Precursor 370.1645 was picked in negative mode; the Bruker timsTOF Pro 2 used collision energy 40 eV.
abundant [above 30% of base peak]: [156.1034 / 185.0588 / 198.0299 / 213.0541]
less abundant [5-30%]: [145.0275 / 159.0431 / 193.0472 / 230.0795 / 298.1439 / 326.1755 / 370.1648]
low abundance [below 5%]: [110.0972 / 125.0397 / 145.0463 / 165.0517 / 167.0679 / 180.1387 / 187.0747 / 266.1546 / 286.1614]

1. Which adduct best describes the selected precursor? [M-H]-
2. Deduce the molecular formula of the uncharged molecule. C19H24F3NO3
3. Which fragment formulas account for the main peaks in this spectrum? 213.0541 C11H8F3O-; 185.0588 C10H8F3-; 156.1034 C8H14NO2-
4. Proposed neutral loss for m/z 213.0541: C8H15NO2
5. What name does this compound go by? 3-(1-{2-methyl-3-[3-(trifluoromethyl)phenyl]propanoyl}piperidin-3-yl)propanoic acid
6. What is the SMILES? CC(Cc1cccc(C(F)(F)F)c1)C(=O)N1CCCC(CCC(=O)O)C1
